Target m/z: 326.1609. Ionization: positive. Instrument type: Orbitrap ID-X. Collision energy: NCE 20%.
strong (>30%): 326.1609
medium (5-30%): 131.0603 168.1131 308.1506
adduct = [M+H]+
neutral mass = 325.1539
formula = C17H19N5O2
smiles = O=C(Cc1ccc2cn[nH]c2c1)Nc1cc(C2CCOCC2)[nH]n1
name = 2-(1H-indazol-6-yl)-N-[5-(oxan-4-yl)-1H-pyrazol-3-yl]acetamide
